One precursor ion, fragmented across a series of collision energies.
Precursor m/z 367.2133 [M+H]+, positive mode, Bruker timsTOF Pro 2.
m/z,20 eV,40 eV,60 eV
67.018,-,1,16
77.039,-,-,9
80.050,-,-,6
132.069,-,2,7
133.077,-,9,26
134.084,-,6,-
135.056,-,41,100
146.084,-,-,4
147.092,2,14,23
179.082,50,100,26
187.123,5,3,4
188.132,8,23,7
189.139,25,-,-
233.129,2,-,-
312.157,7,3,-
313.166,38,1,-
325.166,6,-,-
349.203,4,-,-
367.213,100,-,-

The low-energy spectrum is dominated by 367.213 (C21H27N4O2+), the high-energy spectrum by 135.056 (C7H7N2O+).
1. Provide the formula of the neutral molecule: C21H26N4O2
2. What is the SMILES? CC1Cc2c(C(=O)N3CCN(CC4CC4)c4ccccc43)n[nH]c2C(C)O1
